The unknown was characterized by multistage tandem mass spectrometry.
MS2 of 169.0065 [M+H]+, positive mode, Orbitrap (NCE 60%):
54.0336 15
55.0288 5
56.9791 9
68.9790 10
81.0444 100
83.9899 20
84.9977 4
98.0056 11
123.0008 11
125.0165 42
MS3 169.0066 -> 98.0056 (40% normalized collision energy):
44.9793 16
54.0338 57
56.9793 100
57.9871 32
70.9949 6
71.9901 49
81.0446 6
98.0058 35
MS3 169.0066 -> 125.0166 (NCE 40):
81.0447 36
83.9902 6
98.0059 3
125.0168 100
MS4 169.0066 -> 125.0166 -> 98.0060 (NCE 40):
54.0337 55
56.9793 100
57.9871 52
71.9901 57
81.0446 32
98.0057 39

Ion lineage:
C6H5N2O2S+ -(CO2)-> C5H5N2S+ -(CHN)-> C4H4NS+
Question: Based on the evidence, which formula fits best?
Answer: C6H4N2O2S
Question: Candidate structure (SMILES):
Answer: c1cnc2sc(C(=O)O)cn12
Question: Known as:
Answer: IMIDAZO[2,1-B]THIAZOLE-2-CARBOXYLIC ACID
